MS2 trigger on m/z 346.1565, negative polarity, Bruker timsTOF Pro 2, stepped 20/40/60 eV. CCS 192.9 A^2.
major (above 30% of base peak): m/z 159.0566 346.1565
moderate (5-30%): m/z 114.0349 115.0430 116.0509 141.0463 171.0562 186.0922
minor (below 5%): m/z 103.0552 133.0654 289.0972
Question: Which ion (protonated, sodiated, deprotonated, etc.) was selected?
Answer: [M-H]-
Question: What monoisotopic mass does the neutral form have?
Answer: 347.1634
Question: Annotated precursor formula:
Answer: C21H20N3O2-
Question: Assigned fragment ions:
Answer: 186.0922 C12H12NO-; 171.0562 C10H7N2O-; 159.0566 C9H7N2O-; 116.0509 C8H6N-; 115.0430 C8H5N-
Question: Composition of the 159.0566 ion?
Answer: C9H7N2O-
Question: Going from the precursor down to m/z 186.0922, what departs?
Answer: C9H8N2O
Question: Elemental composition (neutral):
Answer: C21H21N3O2
Question: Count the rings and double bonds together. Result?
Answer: 13
Question: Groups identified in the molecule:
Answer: amide; benzene ring; indole
Question: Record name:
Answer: N-cyclopropyl-2-[(1H-indol-6-yl)formamido]-3-phenylpropanamide
Question: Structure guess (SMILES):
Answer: N(C(=O)C(Cc1ccccc1)NC(=O)c1ccc2cc[nH]c2c1)C1CC1
